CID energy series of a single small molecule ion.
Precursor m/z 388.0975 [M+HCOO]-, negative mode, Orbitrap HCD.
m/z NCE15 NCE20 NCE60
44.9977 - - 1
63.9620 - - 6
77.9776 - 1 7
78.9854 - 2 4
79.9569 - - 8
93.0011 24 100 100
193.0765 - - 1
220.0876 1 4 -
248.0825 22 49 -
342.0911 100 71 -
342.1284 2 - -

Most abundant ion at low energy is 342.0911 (C17H16N3O3S-); at high energy it is 93.0011 (C2H5O2S-).
{"formula": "C17H17N3O3S", "smiles": "CS(=O)(=O)CC(=O)NCc1ccc(-n2cnc3ccccc32)cc1"}
